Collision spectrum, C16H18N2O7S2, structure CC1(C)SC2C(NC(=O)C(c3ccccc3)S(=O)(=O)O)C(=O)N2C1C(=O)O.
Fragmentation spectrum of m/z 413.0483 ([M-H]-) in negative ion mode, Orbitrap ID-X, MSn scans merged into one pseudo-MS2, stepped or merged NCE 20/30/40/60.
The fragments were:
79.9570	33
80.9648	100
116.0504	26
119.0500	12
146.0609	26
210.0224	10
254.0118	18
413.0462	61
